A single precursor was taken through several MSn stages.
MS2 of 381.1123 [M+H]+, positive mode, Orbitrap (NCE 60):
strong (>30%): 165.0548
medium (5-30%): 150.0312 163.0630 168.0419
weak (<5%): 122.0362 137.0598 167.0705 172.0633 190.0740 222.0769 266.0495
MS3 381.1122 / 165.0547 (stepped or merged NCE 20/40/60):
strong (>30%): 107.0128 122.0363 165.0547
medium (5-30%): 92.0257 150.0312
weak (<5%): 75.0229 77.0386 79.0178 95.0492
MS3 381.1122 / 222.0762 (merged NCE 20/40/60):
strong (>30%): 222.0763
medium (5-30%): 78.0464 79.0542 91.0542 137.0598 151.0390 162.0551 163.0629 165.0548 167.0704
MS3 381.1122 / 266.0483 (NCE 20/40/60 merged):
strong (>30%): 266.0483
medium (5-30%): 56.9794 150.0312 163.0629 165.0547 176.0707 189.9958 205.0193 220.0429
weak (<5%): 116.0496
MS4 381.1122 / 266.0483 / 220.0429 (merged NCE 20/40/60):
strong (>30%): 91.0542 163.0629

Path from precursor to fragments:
C17H21N2O6S+, minus C8H12N2O3S gives C9H9O3+
C17H21N2O6S+, minus C6H9NO2S gives C11H12NO4+
C17H21N2O6S+, minus C5H9NO2 gives C12H12NO4S+, minus CH2O2 gives C11H10NO2S+
Q: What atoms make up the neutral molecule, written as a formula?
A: C17H20N2O6S
Q: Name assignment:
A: methicillin
Q: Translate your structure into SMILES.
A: COc1cccc(OC)c1C(=O)NC1C(=O)N2C1SC(C)(C)C2C(=O)O
